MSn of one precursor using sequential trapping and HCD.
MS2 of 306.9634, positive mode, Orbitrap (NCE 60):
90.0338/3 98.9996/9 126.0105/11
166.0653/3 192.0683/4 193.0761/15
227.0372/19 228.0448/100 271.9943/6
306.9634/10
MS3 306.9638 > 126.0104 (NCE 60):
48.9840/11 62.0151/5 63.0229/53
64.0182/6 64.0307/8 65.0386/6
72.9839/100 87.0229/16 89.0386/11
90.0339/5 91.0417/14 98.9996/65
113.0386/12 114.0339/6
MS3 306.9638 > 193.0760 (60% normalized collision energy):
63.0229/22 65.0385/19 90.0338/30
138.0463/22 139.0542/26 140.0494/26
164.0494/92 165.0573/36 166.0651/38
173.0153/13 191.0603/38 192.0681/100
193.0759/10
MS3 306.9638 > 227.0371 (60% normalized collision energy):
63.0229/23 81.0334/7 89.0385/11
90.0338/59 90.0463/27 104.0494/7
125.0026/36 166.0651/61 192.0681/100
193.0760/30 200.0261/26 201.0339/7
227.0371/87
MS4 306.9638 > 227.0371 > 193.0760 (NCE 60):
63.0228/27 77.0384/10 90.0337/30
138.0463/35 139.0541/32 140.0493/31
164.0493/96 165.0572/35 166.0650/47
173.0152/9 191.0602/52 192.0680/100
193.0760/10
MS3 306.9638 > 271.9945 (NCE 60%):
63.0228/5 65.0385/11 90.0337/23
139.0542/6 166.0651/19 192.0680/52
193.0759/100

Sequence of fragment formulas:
C13H9BrClN2+ -(BrCl)-> C13H9N2+
C13H9BrClN2+ -(BrH)-> C13H8ClN2+
C13H9BrClN2+ -(Cl)-> C13H9BrN2+
The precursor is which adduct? [M+H]+. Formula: C13H8BrClN2. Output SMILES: Clc1ccc2nc(-c3cccc(Br)c3)[nH]c2c1.
